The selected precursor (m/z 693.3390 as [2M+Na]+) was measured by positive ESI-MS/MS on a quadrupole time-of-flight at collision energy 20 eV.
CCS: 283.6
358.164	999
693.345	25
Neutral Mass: 335.1746
Formula: C19H21N5O
Fragments: 358.164 C19H21N5NaO+
Rdbe: 12
